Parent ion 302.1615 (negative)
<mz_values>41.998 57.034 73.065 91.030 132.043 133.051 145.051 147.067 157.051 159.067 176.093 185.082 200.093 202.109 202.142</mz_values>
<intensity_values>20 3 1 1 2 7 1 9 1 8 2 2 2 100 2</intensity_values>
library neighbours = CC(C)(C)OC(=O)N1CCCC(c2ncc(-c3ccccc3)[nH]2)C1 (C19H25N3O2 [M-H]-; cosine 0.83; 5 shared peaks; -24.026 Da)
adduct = [M-H]-
neutral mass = 303.1695
formula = C15H21N5O2
precursor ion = C15H20N5O2-
diagnostic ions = 41.998 = cyanate
rdbe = 8
smiles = CC(C)(C)OC(=O)N1CCN(c2ncnc3cc[nH]c23)CC1
instrument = Orbitrap ID-X
collision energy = NCE 60
